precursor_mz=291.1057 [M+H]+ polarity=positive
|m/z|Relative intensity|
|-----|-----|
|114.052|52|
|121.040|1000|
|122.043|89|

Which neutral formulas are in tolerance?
C11H13F3N4O2 (-2.2 ppm), C14H15FN4S (-5.9 ppm), C7H9F3N10 (+7.1 ppm), C9H21ClFN2O3P (+7.5 ppm), C8H15ClN8O2 (-7.7 ppm); 39 CHNOPSFCl formulas within 10 ppm
Which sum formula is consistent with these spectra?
C11H13F3N4O2
Elemental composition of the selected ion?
C11H14F3N4O2+
Which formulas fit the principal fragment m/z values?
121.040 C6H5N2O+, 114.052 C3H7F3N+
Groups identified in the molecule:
amide; urea; pyridine; trifluoromethyl
Identify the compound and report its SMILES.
CN(CC(F)(F)F)C(=O)CNC(=O)Nc1cccnc1
Which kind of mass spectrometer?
Bruker timsTOF Pro 2
CE:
40 eV
Collision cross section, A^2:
164.3
